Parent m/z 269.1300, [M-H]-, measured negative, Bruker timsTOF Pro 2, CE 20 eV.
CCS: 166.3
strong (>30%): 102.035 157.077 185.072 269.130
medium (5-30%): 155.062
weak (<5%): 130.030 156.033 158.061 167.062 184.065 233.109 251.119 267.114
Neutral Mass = 270.1368
Precursor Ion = C16H17N2O2-
Neutral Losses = H2O (water) to 251.119
Formula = C16H18N2O2
Groups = amide; alcohol; nitrile; benzene ring
Smiles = N#Cc1cccc(C2(NC(=O)C(O)C3CCC3)CC2)c1
Name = N-[1-(3-cyanophenyl)cyclopropyl]-2-cyclobutyl-2-hydroxyacetamide
